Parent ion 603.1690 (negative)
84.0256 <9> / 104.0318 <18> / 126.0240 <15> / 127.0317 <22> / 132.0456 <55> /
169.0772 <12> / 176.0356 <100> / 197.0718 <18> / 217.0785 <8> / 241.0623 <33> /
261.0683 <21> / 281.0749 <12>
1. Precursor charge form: [2M-H]-
2. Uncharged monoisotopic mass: 302.0878
3. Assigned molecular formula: C13H13F3N2O3
4. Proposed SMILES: O=C(NCc1cccc(C(=O)O)c1)NC1CC1C(F)(F)F
5. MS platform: Bruker timsTOF Pro 2
6. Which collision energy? 60 eV
7. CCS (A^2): 234.3
